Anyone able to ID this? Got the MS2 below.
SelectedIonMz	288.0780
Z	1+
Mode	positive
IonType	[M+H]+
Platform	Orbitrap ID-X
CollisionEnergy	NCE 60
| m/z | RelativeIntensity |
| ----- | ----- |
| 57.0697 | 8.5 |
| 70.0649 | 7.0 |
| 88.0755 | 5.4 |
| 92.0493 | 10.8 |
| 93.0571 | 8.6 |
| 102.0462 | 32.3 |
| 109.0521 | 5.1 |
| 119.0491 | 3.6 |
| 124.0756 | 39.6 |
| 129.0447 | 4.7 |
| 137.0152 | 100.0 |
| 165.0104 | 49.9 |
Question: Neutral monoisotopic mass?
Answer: 287.0713
Question: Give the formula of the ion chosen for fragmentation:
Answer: C16H15ClNO2+
Question: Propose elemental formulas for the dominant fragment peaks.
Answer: 165.0104 C9H6ClO+; 137.0152 C8H6Cl+; 124.0756 C7H10NO+; 109.0521 C6H7NO+; 102.0462 C8H6+; 93.0571 C6H7N+; 92.0493 C6H6N+
Question: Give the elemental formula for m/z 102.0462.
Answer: C8H6+
Question: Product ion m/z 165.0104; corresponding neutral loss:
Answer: C7H9NO
Question: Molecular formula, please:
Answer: C16H14ClNO2
Question: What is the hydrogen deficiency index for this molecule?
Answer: 10
Question: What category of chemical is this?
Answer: Cinnamic acids and derivatives / Cinnamic acid amides
Question: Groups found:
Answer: amide; methoxy; benzene ring; aryl chloride
Question: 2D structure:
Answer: COc1cccc(NC(=O)C=Cc2ccc(Cl)cc2)c1
